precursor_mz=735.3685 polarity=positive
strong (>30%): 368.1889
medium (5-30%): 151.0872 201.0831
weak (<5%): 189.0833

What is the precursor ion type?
[2M+H]+
Molecular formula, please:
C20H22FN5O
Unsaturation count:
12
Which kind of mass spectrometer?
Bruker timsTOF Pro 2
Collision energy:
stepped 20/40/60 eV
CCS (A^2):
271.8
